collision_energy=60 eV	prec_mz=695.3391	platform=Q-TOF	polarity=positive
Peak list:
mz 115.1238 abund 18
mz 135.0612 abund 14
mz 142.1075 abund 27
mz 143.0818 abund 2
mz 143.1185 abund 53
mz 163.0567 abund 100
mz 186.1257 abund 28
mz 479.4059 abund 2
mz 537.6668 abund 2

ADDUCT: [2M+H]+
FORMULA: C18H22FN3O3
GROUPS: lactam; urea; benzene ring; furan; aryl fluoride
SMILES: c1cc(F)c2oc(C(C)NC(=O)N3CCCN(CC)C(=O)C3)cc2c1
